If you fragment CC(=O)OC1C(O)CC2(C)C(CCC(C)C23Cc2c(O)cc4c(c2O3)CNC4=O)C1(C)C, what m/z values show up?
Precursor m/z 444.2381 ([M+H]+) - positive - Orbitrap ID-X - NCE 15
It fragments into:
x: 149.1322 | abundance: 37
x: 178.0497 | abundance: 28
x: 218.0810 | abundance: 29
x: 230.0810 | abundance: 130
x: 366.2062 | abundance: 546
x: 384.2170 | abundance: 999
x: 444.2377 | abundance: 260
